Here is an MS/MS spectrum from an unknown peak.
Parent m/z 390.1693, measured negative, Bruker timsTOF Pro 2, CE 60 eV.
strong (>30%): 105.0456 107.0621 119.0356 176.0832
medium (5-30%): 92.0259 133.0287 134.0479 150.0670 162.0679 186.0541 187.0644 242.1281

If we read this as [M-H]-, the neutral should be 390.1693 + 1.0073 = 391.1766 Da.
Searched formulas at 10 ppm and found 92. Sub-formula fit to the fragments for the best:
C15H24F3N7S -0.1 ppm, 100%
C17H22FN7O3 -0.6 ppm, 100%
C18H26N5O3P -1.9 ppm, 100%
C20H21N7O2 +2.3 ppm, 100%
C19H26ClN5O2 -2.4 ppm, 100%
Result: C20H21N7O2 (+2.3 ppm, RDBE 14). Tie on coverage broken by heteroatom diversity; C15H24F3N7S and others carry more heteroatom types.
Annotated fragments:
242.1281 C14H16N3O-, loss of C6H4N4O
187.0644 C9H7N4O-, loss of C11H13N3O
176.0832 C9H10N3O-, loss of C11H10N4O
162.0679 C8H8N3O-, loss of C12H12N4O
119.0356 C5H3N4-, loss of C15H17N3O2
107.0621 C6H7N2-, loss of C14H13N5O2
105.0456 C6H5N2-, loss of C14H15N5O2
Here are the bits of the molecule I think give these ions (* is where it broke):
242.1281 *C12CCCC1CN(C(=O)c1n[nH]c3c1CCC3)C2
107.0621 *c1n[nH]c2c1CCC2
105.0456 *c1n[nH]c2c1CCC2
Confirmed: O=C(c1n[nH]c2c1CCC2)N1CC2CCCC2(c2nc(-c3cnccn3)no2)C1 (C20H21N7O2).
